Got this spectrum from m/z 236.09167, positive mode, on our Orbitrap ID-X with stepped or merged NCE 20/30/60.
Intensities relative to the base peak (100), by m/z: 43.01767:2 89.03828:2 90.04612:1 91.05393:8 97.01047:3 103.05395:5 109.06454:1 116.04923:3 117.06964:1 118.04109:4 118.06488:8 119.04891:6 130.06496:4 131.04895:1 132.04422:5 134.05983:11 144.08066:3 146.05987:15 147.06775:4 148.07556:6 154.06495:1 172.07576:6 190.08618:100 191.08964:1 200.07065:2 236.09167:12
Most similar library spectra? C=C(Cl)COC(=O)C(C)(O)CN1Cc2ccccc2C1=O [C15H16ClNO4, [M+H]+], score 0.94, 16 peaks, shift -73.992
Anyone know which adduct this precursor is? [M+H]+
Formulas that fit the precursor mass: C12H13NO4 (-0.3 ppm), C10H15F2NOS (+0.6 ppm), C7H14ClN5O2 (+3.4 ppm), C6H14N5O3P (+4.1 ppm)
Formula: C12H13NO4
Assign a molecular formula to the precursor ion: C12H14NO4+
Formula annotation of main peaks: 190.08618 C11H12NO2+; 146.05987 C9H8NO+; 134.05983 C8H8NO+
Structural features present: carboxylic acid; lactam; alcohol; benzene ring
Can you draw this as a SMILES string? O=C1c2ccccc2CN1CC(C)(O)C(=O)O
